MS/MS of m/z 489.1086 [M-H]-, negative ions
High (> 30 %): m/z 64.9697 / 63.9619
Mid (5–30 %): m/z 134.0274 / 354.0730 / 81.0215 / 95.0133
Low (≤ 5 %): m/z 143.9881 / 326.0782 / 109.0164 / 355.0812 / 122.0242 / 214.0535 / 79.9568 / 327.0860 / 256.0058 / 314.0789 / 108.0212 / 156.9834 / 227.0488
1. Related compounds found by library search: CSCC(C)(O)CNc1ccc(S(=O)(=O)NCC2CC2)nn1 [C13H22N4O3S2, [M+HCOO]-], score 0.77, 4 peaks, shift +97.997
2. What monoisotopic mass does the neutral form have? 490.1174
3. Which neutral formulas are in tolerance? C11H26ClF3N8O4S2 (-0.1 ppm), C21H22N4O8S (+0.1 ppm), C17H29F2N2O6PS2 (-2.8 ppm), C24H21F3N2O4S (-3.1 ppm); 242 CHNOPSFCl formulas within 5 ppm
4. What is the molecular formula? C24H21F3N2O4S
5. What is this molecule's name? TBOPP
6. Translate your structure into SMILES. O=c1ccc(S(=O)(=O)N2CCCC2)cn1CC(=O)c1ccc(-c2cccc(C(F)(F)F)c2)cc1
7. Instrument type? Orbitrap ID-X
8. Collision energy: 60% (normalized)
